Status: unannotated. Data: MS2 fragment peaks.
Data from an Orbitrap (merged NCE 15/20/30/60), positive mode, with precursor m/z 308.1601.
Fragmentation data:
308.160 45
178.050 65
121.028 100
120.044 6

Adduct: [M+H]+
Formula: C15H21N3O4
Smiles: CN(C)C1CN(C(=O)c2ccc(OCC(N)=O)cc2)CC1O
